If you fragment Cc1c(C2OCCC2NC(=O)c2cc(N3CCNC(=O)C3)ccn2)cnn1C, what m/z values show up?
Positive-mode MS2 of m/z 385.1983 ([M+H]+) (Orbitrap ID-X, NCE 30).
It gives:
M/Z	I	Ion
109.0761	21	C6H9N2+
123.0918	4	C7H11N2+
135.0918	15	C8H11N2+
137.0711	10	C7H9N2O+
147.0918	8	C9H11N2+
163.1106	3
164.1185	30	C9H14N3+
165.1024	22	C9H13N2O+
194.0927	32	C9H12N3O2+
221.1039	7	C10H13N4O2+
222.0878	33
245.1037	4	C12H13N4O2+
258.1117	8
271.1197	6	C14H15N4O2+
289.1302	100	C14H17N4O3+
314.1619	17	C16H20N5O2+
349.1774	12	C19H21N6O+
355.1881	14	C18H23N6O2+
367.1878	73	C19H23N6O2+
385.1988	10	C19H25N6O3+
